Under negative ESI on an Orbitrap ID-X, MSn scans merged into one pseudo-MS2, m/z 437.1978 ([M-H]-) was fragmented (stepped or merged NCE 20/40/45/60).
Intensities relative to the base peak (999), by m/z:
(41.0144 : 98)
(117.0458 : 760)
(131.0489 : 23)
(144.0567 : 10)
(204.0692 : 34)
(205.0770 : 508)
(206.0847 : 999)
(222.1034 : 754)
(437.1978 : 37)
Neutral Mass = 438.2056
Precursor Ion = C27H25N4O2-
Fragments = 222.1034 C14H12N3-; 206.0847 C14H10N2-; 205.0770 C14H9N2-; 204.0692 C14H8N2-; 117.0458 C7H5N2-
Formula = C27H26N4O2
Rdbe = 17
Groups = amide, methoxy, benzene ring, indole, imidazole
Smiles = COCCn1cc(CC(=O)NC(c2ccccc2)c2nc3ccccc3[nH]2)c2ccccc21
